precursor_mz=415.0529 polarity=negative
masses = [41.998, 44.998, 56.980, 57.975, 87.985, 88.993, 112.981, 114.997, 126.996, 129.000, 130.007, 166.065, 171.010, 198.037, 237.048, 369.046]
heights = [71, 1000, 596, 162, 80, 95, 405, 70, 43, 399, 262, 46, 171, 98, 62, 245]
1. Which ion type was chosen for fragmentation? [M+HCOO]-
2. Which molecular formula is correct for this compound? C17H14N4O2S2
3. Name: 2-{[5-(10H-phenothiazin-10-ylmethyl)-1,3,4-oxadiazol-2-yl]sulfanyl}acetamide
4. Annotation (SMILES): NC(=O)CSc1nnc(CN2c3ccccc3Sc3ccccc32)o1
5. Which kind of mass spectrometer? Orbitrap ID-X, MSn scans merged into one pseudo-MS2
6. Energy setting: NCE 15/20/40/60 merged
